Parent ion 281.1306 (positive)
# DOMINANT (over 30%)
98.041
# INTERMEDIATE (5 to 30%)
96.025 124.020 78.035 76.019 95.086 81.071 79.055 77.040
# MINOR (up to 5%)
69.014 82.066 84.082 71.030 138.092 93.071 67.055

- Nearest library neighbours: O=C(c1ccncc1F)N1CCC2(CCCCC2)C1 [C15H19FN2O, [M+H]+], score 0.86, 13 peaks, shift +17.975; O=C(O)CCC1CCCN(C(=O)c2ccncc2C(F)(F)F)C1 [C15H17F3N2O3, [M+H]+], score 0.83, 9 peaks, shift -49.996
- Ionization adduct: [M+H]+
- Molecular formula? C14H17FN2O3
- Fragmentation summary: 124.020 C6H3FNO+, 98.041 C5H5FN+, 96.025 C5H3FN+, 95.086 C7H11+, 81.071 C6H9+
- Which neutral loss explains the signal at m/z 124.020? C8H15NO2
- Assigned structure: O=C(O)CCC1CCCCN1C(=O)c1ccncc1F
- Which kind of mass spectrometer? Bruker timsTOF Pro 2
- Collision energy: 60 eV
